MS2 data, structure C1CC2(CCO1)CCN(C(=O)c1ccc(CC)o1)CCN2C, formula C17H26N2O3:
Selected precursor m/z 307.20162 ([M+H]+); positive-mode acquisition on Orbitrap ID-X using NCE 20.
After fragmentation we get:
109.06485 ... 10 "C7H9O+"
166.08643 ... 16 "C9H12NO2+"
180.10213 ... 100 "C10H14NO2+"
197.12871 ... 24 "C10H17N2O2+"
209.12878 ... 11 "C11H17N2O2+"
276.15999 ... 16 "C16H22NO3+"
307.20199 ... 40 "C17H27N2O3+"
